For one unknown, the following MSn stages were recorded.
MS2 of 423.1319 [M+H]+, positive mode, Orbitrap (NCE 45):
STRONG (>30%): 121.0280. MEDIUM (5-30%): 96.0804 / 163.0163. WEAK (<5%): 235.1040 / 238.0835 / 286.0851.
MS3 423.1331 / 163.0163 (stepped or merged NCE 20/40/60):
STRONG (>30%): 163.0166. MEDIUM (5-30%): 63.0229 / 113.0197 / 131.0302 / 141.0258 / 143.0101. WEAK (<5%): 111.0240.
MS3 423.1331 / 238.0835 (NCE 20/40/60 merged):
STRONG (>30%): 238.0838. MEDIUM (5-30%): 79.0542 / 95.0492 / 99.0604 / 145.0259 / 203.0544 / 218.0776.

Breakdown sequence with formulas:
C21H19F4N2O3+, minus C14H16N2O3 gives C7H3F4+
C21H19F4N2O3+, minus C8H8FNO3 gives C13H11F3N+
Molecular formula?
C21H18F4N2O3
What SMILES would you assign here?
O=C1NCC2(CCN(C(=O)C(F)(F)c3cc(F)cc(F)c3)CC2)Oc2ccccc21
